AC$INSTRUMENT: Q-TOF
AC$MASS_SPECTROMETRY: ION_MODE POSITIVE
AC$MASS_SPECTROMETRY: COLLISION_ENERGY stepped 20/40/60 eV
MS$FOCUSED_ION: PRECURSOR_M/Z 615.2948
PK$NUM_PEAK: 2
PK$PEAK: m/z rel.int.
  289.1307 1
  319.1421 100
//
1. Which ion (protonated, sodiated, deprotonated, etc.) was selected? [2M+Na]+
2. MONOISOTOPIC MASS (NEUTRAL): 296.1525
3. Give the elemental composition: C18H20N2O2
4. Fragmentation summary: 319.1421 C18H20N2NaO2+
5. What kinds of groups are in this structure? amide; aniline nitrogen; benzene ring
6. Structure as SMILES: CN(C)c1ccc(C(=O)NC2(c3ccccc3)COC2)cc1
